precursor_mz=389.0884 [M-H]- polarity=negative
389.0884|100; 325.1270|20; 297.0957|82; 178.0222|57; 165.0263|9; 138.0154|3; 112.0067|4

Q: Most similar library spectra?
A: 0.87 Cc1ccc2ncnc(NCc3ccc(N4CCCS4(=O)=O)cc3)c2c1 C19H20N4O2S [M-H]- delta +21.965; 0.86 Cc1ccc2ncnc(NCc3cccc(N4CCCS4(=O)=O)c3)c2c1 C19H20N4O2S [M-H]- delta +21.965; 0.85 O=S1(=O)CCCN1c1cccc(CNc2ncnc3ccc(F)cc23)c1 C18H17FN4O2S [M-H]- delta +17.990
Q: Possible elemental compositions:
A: C18H16F2N4O2S (-1.4 ppm), C16H10F4N8 (-2.0 ppm), C12H22Cl2F2N6S (-3.8 ppm), C12H23O12P (+7.6 ppm), C11H19FN2O12 (+8.9 ppm); 179 CHNOPSFCl formulas within 10 ppm
Q: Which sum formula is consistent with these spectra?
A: C18H16F2N4O2S
Q: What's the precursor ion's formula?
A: C18H15F2N4O2S-
Q: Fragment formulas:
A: 325.1270 C18H15F2N4-; 297.0957 C16H11F2N4-; 178.0222 C8H2F2N3-
Q: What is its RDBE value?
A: 12
Q: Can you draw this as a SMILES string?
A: O=S1(=O)CCCN1c1ccc(CNc2ncnc3cc(F)c(F)cc23)cc1
Q: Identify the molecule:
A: 2-(4-{[(6,7-difluoroquinazolin-4-yl)amino]methyl}phenyl)-1lambda6,2-thiazolidine-1,1-dione
Q: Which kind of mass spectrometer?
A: Bruker timsTOF Pro 2
Q: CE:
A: 20/40/60 eV combined
Q: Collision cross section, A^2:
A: 204.4
